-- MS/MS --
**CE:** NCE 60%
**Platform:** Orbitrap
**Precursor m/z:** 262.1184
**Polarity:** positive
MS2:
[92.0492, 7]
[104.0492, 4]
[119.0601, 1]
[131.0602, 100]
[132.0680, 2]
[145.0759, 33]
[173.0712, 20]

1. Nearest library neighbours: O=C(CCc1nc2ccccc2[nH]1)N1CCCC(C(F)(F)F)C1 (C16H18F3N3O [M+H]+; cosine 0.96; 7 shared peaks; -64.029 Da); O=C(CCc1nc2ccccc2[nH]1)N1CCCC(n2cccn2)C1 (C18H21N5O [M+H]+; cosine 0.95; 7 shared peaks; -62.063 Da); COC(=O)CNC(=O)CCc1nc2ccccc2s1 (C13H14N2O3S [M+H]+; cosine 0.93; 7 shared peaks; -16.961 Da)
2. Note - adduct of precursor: [M+H]+
3. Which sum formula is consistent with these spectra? C13H15N3O3
4. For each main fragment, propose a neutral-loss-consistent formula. 173.0712 C10H9N2O+, 145.0759 C9H9N2+, 131.0602 C8H7N2+
5. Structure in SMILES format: CC(NC(=O)CCc1nc2ccccc2[nH]1)C(=O)O
